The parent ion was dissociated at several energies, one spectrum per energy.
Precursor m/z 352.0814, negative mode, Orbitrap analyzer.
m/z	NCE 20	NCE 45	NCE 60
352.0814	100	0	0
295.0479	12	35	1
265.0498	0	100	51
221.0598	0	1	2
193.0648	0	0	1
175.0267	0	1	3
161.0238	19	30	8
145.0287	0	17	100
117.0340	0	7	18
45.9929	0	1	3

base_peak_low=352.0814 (C19H14NO6-); base_peak_high=145.0287 (C9H5O2-)
1. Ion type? [M-H]-
2. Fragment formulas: 295.0479 C16H9NO5-, 265.0498 C16H9O4-, 161.0238 C9H5O3-, 145.0287 C9H5O2-, 117.0340 C8H5O-
3. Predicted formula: C19H15NO6
4. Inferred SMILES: CC(=O)CC(c1ccc([N+](=O)[O-])cc1)c1c(O)c2ccccc2oc1=O
5. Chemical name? Acenocoumarol
